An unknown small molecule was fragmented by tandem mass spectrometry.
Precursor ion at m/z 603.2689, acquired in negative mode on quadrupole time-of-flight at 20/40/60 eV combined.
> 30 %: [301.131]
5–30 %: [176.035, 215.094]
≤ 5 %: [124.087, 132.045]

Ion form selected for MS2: [2M-H]-. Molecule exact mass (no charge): 302.1379. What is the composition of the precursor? C30H35N8O6-. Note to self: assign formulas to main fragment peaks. 301.131 C15H17N4O3-, 215.094 C11H11N4O-, 176.035 C9H6NO3-, 132.045 C8H6NO-, 124.087 C6H10N3-. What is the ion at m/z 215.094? C11H11N4O-. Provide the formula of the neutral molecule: C15H18N4O3. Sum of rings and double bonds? 9. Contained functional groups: carboxylic acid, urea, benzene ring, pyrazole. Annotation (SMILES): CC(C)n1cc(NC(=O)NCc2cccc(C(=O)O)c2)cn1. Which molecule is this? 3-[({[1-(propan-2-yl)-1H-pyrazol-4-yl]carbamoyl}amino)methyl]benzoic acid.
